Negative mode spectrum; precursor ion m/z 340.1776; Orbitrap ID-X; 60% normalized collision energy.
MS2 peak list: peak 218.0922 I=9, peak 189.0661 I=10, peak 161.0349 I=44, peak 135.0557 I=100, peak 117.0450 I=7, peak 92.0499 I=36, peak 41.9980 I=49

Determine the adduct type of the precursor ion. [M-H]-
Calculated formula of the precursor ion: C18H22N5O2-
Fragment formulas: 161.0349 C8H5N2O2-; 92.0499 C6H6N-; 41.9980 CNO-
Annotate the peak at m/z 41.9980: CNO-
Determine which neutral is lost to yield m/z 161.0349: C10H17N3
Which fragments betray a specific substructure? 41.9980 = cyanate
Candidate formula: C18H23N5O2
Any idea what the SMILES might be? CCn1cnc2c1CCN(C(C)C(=O)Nc1ccc(C(N)=O)cc1)C2
